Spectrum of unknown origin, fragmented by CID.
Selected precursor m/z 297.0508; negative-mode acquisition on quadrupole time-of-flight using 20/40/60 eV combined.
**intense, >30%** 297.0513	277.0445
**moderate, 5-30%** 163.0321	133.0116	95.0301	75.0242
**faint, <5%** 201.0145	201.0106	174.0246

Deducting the [M-H]- adduct from the precursor gives 297.0508 + 1.0073 = 298.0581 Da.
Formula: C16H11FN2OS, +1.6 ppm, RDBE 12 (one of 64 candidates at 10 ppm).
My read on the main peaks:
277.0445 C16H9N2OS-, loss of hydrogen fluoride (FH)
95.0301 C6H4F-, loss of C10H6N2OS
75.0242 C6H3-, loss of C10H7FN2OS
Here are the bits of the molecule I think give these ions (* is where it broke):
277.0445 *c1ccccc1C(=O)Nc1nc(-c2ccccc2)cs1
95.0301 *c1ccccc1F
75.0242 *c1ccccc1
Note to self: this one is O=C(Nc1nc(-c2ccccc2)cs1)c1ccccc1F, C16H11FN2OS.
